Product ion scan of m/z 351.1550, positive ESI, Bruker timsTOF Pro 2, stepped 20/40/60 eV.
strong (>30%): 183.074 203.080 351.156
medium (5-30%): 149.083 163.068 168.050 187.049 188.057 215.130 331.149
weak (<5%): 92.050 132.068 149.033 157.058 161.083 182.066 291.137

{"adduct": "[M+H]+", "precursor_ion": "C16H18F3N6+", "fragments": "331.149 C16H17F2N6+, 215.130 C12H15N4+, 203.080 C9H10F3N2+, 183.074 C9H9F2N2+, 149.083 C7H9N4+", "formula": "C16H17F3N6", "smiles": "Cc1nnc(N2CCCC(c3ncc(C(F)(F)F)[nH]3)C2)c(C#N)c1C"}
